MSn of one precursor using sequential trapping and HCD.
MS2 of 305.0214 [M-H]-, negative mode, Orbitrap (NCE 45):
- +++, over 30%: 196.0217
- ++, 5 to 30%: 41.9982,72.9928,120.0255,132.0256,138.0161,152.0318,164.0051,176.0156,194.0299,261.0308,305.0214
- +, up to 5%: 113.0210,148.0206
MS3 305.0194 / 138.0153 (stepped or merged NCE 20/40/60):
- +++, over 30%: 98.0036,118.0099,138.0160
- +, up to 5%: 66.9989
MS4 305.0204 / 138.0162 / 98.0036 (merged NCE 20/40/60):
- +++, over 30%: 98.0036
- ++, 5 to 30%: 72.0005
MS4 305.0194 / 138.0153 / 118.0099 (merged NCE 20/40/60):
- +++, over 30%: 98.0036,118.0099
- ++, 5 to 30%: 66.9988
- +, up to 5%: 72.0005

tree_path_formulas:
C14H7F2N2O2S-, minus C7H5NO2S gives C7H2F2N-, minus F2H2 gives C7N-
C14H7F2N2O2S-, minus C7H5NO2S gives C7H2F2N-, minus FH gives C7HFN-
Formula	C14H8F2N2O2S
Smiles	O=C(Nc1cc(-c2cccs2)no1)c1cc(F)cc(F)c1
Name	3,5-DIFLUORO-N-[3-(THIOPHEN-2-YL)-1,2-OXAZOL-5-YL]BENZAMIDE
